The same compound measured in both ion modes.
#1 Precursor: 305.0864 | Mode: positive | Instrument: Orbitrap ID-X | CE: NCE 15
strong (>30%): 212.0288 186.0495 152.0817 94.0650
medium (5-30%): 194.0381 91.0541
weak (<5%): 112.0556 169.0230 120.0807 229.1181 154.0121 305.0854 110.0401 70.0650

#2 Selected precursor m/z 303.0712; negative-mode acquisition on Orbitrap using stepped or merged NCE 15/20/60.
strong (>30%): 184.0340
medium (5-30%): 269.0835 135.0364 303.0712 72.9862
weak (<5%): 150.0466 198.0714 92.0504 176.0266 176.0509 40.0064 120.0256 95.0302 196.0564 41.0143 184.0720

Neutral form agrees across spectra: 304.0791 from 305.0864 as [M+H]+, 304.0785 from 303.0712 as [M-H]-.
- Elemental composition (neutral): C14H13FN4OS
- Assign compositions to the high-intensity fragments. from the [M-H]- precursor, 184.0340 C7H7FN3S-; 92.0504 C6H6N-; 72.9862 CHN2S-
- Please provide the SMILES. O=C(NNC(=S)Nc1ccc(F)cc1)Nc1ccccc1
